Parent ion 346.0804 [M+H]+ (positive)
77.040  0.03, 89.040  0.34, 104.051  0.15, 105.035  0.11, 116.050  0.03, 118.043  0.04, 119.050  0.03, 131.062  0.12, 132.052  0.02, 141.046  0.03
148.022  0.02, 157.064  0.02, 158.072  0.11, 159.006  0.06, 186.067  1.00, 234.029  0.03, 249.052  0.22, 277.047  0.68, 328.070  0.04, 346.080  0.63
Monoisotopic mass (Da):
345.0718
Formula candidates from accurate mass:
C15H7N9O2 (+2.5 ppm), C15H15N5OS2 (+3.8 ppm), C12H17ClN5O3P (-7.6 ppm), C9H17F5NO5P (-9.6 ppm); 97 CHNOPSFCl formulas within 10 ppm
Molecular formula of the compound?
C15H15N5OS2
Peak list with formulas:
277.047 C13H13N2OS2+; 186.067 C10H8N3O+; 89.040 C7H5+
Annotated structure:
CSc1sc(NC(=O)c2ccc(Cn3cncn3)cc2)nc1C
Which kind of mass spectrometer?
Bruker timsTOF Pro 2
Energy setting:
20/40/60 eV combined
